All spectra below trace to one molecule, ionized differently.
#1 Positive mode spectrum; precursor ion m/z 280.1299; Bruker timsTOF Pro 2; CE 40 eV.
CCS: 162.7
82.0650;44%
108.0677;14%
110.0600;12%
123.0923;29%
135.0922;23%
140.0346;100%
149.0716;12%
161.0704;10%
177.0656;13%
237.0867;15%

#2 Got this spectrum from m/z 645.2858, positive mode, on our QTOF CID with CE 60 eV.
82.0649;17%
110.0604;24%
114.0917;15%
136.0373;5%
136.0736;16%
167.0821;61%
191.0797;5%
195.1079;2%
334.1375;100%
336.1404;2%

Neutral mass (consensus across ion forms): 311.1488 from 280.1299 as [M+H-CH3OH]+; 311.1483 from 645.2858 as [2M+Na]+
{"formula": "C14H21N3O5", "fragments": "from the [2M+Na]+ precursor, 334.1375 C14H21N3NaO5+, 167.0821 C8H11N2O2+, 136.0736 C6H11NNaO+, 110.0604 C6H8NO+, 82.0649 C5H8N+", "smiles": "C1CCC(COC)(C(=O)NC)N1C(=O)c1cc(COC)on1"}
